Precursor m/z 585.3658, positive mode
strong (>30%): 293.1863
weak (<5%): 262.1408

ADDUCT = [2M+H]+
FORMULA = C16H24N2O3
SMILES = CNC1CCCN(C(=O)CCOc2ccccc2OC)C1
NAME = 3-(2-methoxyphenoxy)-1-[3-(methylamino)piperidin-1-yl]propan-1-one
INSTRUMENT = Bruker timsTOF Pro 2
COLLISION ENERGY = 40 eV
CCS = 228.2
